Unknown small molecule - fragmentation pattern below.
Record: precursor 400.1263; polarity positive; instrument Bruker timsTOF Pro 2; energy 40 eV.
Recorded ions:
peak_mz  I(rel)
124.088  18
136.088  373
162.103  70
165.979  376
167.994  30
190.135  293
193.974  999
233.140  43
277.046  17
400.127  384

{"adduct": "[M+H]+", "formula": "C19H21N5OS2", "smiles": "CCc1cc(N2CCC(NC(=O)c3cnc(-c4ccsc4)s3)CC2)ncn1"}
